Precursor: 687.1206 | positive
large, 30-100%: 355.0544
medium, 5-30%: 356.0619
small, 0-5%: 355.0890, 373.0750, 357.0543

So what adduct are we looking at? [2M+Na]+
Which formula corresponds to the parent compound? C13H12ClF3N4O
MS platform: Bruker timsTOF Pro 2
Energy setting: 20 eV
Collision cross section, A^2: 233.1
